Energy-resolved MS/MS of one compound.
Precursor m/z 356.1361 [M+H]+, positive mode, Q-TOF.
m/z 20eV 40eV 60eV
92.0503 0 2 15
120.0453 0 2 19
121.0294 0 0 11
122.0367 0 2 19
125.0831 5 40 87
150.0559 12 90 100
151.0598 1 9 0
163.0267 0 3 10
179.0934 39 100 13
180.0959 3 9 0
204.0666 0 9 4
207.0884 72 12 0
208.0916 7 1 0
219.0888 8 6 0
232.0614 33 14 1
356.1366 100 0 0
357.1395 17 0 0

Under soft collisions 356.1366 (C17H18N5O4+) leads; under hard collisions 150.0559 (C8H8NO2+) leads.
Which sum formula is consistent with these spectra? C17H17N5O4
In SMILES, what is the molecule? C1(C(=O)Nc2nncn2C2CC2)CC(=O)N(c2ccc3c(c2)OCO3)C1
Structure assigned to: 1-(1,3-dioxaindan-5-yl)-N-(4-cyclopropyl-4H-1,2,4-triazol-3-yl)-5-oxopyrrolidine-3-carboxamide
